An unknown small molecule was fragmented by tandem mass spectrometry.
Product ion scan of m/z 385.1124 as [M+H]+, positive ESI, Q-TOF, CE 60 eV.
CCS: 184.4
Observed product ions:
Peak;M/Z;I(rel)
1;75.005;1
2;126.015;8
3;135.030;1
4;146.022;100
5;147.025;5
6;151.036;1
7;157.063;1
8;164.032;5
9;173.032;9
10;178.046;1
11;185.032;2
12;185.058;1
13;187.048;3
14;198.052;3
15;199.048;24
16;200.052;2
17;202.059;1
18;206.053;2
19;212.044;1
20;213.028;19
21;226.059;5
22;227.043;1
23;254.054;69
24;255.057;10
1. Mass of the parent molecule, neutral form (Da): 384.1045
2. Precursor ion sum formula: C16H16F3N4O4+
3. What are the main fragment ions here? 254.054 C11H7F3N3O+; 226.059 C10H7F3N3+; 146.022 C6H3F3N+; 126.015 C6H2F2N+
4. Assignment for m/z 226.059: C10H7F3N3+
5. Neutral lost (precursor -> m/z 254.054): C5H9NO3
6. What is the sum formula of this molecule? C16H15F3N4O4
7. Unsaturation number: 10
8. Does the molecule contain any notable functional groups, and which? carboxylic acid; amide; pyridine; morpholine; pyrazole; trifluoromethyl
9. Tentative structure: Cc1c(C(=O)N2CCOC(C(=O)O)C2)cnn1-c1ccc(C(F)(F)F)cn1
